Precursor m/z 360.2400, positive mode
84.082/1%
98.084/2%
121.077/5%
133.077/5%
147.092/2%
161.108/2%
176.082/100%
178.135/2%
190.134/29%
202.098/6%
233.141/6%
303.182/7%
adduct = [M+H]+
candidate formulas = C19H29N5O2 (+1.7 ppm), C16H33ClF3N3 (+3.4 ppm), C24H29N3 (-9.5 ppm), C11H30FN7O5 (+9.7 ppm); 20 CHNOPSFCl formulas within 10 ppm
formula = C19H29N5O2
smiles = CN1CCN(c2ccc(CNC(=O)N3CCC4(CCOC4)C3)cn2)CC1
instrument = Bruker timsTOF Pro 2
collision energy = 40 eV
ccs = 198.6
